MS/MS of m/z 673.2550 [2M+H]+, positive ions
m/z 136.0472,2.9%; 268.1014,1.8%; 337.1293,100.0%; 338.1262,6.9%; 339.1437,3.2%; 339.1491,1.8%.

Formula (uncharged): C18H16N4O3. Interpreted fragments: 337.1293 C18H17N4O3+. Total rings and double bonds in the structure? 13. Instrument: Bruker timsTOF Pro 2. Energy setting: 40 eV. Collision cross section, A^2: 260.0.
